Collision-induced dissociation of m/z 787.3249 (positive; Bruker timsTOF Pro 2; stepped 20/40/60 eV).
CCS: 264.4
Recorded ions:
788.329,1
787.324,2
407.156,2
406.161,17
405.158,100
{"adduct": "[2M+Na]+", "neutral_mass": "382.1675", "formula": "C17H26N4O4S", "precursor_ion": "C34H52N8NaO8S2+"}
